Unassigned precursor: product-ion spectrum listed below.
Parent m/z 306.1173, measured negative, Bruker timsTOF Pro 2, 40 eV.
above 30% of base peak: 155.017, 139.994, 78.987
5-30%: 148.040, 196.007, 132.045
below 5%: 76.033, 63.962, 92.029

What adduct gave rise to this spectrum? [M-H]-. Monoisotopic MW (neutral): 307.1242. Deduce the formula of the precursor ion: C16H20NO3S-. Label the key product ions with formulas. 155.017 C7H7O2S-, 139.994 C6H4O2S-, 78.987 CH3O2S-. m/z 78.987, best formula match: CH3O2S-. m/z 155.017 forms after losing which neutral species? C9H13NO. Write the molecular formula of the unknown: C16H21NO3S. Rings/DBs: 7. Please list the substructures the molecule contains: amide; sulfone; benzene ring. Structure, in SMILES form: CS(=O)(=O)c1ccc(C(=O)NCCC2=CCCCC2)cc1.
